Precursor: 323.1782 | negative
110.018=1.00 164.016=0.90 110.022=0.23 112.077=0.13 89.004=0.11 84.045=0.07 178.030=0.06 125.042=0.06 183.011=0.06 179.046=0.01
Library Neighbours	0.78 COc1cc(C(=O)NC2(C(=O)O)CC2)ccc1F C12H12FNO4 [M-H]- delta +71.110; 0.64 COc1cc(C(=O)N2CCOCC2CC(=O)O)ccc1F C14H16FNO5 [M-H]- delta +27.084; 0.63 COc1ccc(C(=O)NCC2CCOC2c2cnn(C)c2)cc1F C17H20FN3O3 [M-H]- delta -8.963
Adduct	[M-H]-
Candidate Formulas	C17H25FN2O3 (+1.7 ppm), C15H27F3N2S (+2.4 ppm), C15H30FO4P (-3.4 ppm), C15H22F2N6 (-5.9 ppm), C14H29FN2O3S (-8.7 ppm); 27 CHNOPSFCl formulas within 10 ppm
Formula	C17H25FN2O3
Groups	alcohol; methoxy; urea; benzene ring; pyrrolidine; aryl fluoride
Smiles	COc1cc(C(C)NC(=O)N2CCCC2C(C)(C)O)ccc1F
Instrument	Bruker timsTOF Pro 2
Collision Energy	60 eV
Ccs	177.6
